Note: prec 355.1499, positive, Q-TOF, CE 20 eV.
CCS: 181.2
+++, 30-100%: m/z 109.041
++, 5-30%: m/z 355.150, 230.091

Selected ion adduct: [M+H]+
Neutral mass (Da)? 354.1416
Which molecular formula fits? C15H17F3N6O
Putative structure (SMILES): Cn1cc(C(=O)NC2CCN(c3nccc(C(F)(F)F)n3)CC2)cn1
